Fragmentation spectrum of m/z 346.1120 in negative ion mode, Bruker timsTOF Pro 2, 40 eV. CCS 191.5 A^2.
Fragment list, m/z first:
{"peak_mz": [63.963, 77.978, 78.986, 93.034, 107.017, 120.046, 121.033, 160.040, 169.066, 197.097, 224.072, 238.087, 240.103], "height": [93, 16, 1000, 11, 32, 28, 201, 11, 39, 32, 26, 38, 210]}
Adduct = [M-H]-
Formula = C18H21NO4S
Smiles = C(NC(=O)CS(=O)(=O)C(C)C)c1ccc(Oc2ccccc2)cc1
